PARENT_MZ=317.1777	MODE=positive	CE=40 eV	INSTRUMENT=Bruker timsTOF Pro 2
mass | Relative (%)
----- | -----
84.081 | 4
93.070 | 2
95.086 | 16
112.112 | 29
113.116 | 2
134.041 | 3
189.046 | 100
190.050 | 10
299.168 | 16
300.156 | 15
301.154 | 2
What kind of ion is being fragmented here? [M+H]+. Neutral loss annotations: H2O (water) to 299.168. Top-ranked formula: C17H21FN4O. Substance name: 1-{1-[1-(2-fluorophenyl)-1H-pyrazole-3-carbonyl]piperidin-2-yl}ethan-1-amine. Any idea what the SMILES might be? CC(N)C1CCCCN1C(=O)c1ccn(-c2ccccc2F)n1.
